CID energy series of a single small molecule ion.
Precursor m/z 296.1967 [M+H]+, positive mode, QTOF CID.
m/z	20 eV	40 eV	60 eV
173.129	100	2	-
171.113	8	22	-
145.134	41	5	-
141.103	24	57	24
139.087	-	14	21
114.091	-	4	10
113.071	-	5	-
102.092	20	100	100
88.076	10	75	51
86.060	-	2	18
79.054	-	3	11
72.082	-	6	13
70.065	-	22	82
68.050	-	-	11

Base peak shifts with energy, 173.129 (C8H17N2O2+) first, then 102.092 (C5H12NO+) at the top of the ramp.
Question: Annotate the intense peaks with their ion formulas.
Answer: 173.129 C8H17N2O2+; 171.113 C8H15N2O2+; 145.134 C7H17N2O+; 141.103 C7H13N2O+; 139.087 C7H11N2O+; 102.092 C5H12NO+; 88.076 C4H10NO+; 86.060 C4H8NO+
Question: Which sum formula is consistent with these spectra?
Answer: C15H25N3O3
Question: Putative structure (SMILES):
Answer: C#CC(NC(=O)N1CCCN(CCOC)C(=O)C1)C(C)C
